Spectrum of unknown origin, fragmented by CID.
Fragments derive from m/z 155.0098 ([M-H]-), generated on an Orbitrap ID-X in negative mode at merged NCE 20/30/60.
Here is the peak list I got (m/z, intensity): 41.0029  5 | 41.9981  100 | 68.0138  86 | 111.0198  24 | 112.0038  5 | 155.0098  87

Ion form [M-H]-; neutral M computed as 155.0098 + 1.0073 = 156.0171.
Tolerance 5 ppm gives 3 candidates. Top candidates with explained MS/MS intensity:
C5H4N2O4 -0.2 ppm, 100%
C3H6F2N2OS +1.2 ppm, 89%
C5H10ClFS -3.2 ppm, 0%
Fragment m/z 111.0198 (C4H3N2O2-) is derivable from C5H4N2O4 only; C3H6F2N2OS lacks the atoms for it.
C5H4N2O4 explains the most fragment signal, so it is taken as the formula (-0.2 ppm, 5 rings plus double bonds).
Fragment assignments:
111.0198 C4H3N2O2-, loss of carbon dioxide (CO2)
41.9981 CNO-, loss of C4H3NO3; cyanate
Give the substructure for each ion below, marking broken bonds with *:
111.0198 *c1c[nH]c(=O)[nH]c1=O
What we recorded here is 2,4-Dihydroxypyrimidine-5-carboxylic acid, with formula C5H4N2O4 and SMILES O=C(O)c1c[nH]c(=O)[nH]c1=O.
Organisms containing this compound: Stevia rebaudiana
